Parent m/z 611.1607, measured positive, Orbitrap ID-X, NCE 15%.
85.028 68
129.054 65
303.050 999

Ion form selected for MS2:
[M+H]+
Which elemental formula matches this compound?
C27H30O16
Key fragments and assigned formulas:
303.050 C15H11O7+; 129.054 C6H9O3+; 85.028 C4H5O2+
So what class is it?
Phenylpropanoids and polyketides > Flavonoids > Flavonoid glycosides
NP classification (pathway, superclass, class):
Shikimates and Phenylpropanoids > Flavonoids
Structure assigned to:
RUTIN
Deduced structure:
c1c(-c2oc3cc(O)cc(O)c3c(=O)c2OC2OC(COC3OC(C)C(O)C(O)C3O)C(O)C(O)C2O)ccc(O)c1O
